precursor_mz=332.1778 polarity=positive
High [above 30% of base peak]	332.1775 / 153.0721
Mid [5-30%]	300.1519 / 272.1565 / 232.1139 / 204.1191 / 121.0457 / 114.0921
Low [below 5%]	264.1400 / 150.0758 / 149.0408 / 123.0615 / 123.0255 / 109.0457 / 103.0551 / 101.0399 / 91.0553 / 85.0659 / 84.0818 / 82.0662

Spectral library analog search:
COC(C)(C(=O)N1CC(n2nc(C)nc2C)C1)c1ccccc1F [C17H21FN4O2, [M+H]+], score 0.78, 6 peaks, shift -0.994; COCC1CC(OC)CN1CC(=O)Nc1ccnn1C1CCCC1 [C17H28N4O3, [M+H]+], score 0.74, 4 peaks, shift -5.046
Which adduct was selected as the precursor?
[M+H]+
Anyone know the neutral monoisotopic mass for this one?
331.1696
Formula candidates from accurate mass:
C18H22FN3O2 (+2.8 ppm), C21H21N3O (+6.2 ppm), C13H20F3N7 (-8.2 ppm); 37 CHNOPSFCl formulas within 10 ppm
What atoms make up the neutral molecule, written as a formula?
C18H22FN3O2
Neutral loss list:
CH4O (methanol) to 300.1519
Please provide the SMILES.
COC(C)(C(=O)N1CCC(n2ccnc2)CC1)c1ccccc1F
MS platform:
Bruker timsTOF Pro 2
Energy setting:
20/40/60 eV combined
Collision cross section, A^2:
176.3
